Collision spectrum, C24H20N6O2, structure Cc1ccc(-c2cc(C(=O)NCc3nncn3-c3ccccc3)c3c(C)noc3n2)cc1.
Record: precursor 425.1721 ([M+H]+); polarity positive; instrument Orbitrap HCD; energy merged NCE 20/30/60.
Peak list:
• 52.0180	0.07
• 77.0383	0.05
• 78.0335	0.68
• 95.0488	0.27
• 104.0492	0.10
• 105.0443	0.04
• 106.0284	0.28
• 131.0601	0.57
• 146.0712	0.07
• 154.0647	0.10
• 158.0712	1.00
• 189.1137	0.03
• 195.0912	0.03
• 208.0630	0.09
• 223.0866	0.16
• 251.0819	0.25
• 280.1085	0.21
• 394.1300	0.09
• 396.1458	0.03
• 425.1717	0.26
